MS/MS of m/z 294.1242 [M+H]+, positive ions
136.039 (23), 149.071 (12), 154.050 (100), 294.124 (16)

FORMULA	C17H15N3O2
PRECURSOR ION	C17H16N3O2+
FRAGMENTS	149.071 C8H9N2O+; 136.039 C7H6NO2+
SMILES	CN(C(=O)c1cccn(C)c1=O)c1ccc2ccccc2n1
INSTRUMENT	Orbitrap ID-X
COLLISION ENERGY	20% (normalized)
